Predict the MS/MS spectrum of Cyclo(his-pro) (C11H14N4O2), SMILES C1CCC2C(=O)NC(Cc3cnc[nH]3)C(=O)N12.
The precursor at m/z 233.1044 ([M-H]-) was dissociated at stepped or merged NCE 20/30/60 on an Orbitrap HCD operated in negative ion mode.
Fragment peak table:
41.998 / 15 <CNO->, 67.030 / 19 <C3H3N2->, 97.040 / 8 <C4H5N2O->, 125.035 / 31 <C5H5N2O2->,
152.059 / 9 <C7H8N2O2->, 153.067 / 92 <C7H9N2O2->, 165.067 / 12 <C8H9N2O2->, 190.098 / 7 <C10H12N3O->,
233.104 / 100 <C11H13N4O2->
